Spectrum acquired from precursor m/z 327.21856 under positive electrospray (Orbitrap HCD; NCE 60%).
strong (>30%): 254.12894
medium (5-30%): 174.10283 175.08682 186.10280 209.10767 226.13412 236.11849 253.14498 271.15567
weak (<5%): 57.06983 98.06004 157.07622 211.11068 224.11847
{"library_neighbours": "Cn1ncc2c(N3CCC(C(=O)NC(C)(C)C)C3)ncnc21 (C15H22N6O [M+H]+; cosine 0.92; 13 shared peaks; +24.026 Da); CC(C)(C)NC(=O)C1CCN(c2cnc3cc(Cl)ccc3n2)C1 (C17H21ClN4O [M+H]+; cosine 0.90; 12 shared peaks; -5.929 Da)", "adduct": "[M+H]+", "formula": "C19H26N4O", "fragments": "271.15567 C15H19N4O+, 254.12894 C15H16N3O+, 236.11849 C15H14N3+, 226.13412 C14H16N3+, 186.10280 C11H12N3+", "smiles": "c1(C)cc(C)c2ccc(N3CCC(C(=O)NC(C)(C)C)C3)nc2n1"}
